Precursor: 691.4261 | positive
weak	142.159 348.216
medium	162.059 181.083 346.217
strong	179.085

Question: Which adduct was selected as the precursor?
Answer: [2M+H]+
Question: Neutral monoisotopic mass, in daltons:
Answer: 345.2086
Question: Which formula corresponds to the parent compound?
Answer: C16H31N3O3S
Question: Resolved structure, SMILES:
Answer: CCC1CCCCC1CNC(=O)NC1CCCN(S(C)(=O)=O)C1
Question: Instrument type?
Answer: Bruker timsTOF Pro 2
Question: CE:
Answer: 40 eV
Question: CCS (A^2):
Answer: 263.5
